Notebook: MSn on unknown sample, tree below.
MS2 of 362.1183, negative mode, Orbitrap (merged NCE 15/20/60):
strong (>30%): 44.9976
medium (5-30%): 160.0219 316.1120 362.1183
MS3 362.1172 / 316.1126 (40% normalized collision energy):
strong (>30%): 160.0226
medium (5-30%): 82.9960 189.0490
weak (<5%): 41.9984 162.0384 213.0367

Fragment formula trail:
C17H20N3O4S-, minus CH2O2 gives C16H18N3O2S-
1. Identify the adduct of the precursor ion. [M+HCOO]-
2. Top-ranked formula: C16H19N3O2S
3. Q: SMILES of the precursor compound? C(NC(=O)NC1CCOCC1)c1ccnc(-c2cccs2)c1
